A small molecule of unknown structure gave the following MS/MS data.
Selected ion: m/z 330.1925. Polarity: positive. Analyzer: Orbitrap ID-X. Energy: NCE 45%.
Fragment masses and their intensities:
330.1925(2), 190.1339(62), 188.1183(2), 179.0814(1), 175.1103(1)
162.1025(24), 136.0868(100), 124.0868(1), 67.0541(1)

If [M+H]+ is correct, the neutral compound is 330.1925 - 1.0073 = 329.1852 Da.
Mass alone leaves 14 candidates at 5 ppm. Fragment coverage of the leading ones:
C17H23N5O2 +0.1 ppm, 100%
C9H25ClFN9O -0.7 ppm, 33%
C12H24ClN9 +2.7 ppm, 99%
C14H24FN5O3 -3.3 ppm, 99%
C15H28N3O3P -4.9 ppm, 99%
Explained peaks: C17H23N5O2 ties C12H24ClN9. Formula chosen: C17H23N5O2 (+0.1 ppm, RDBE 9).
Product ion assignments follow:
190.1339 C11H16N3+, loss of C6H8N2O2
162.1025 C9H12N3+, loss of C8H12N2O2
136.0868 C7H10N3+, loss of C10H14N2O2
Structural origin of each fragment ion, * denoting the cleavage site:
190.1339 *C1CCN(c2ncc(CC)cn2)CC1
The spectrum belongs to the C17H23N5O2 compound CCc1cnc(N2CCC(N3CC(=O)N(C4CC4)C3=O)CC2)nc1.
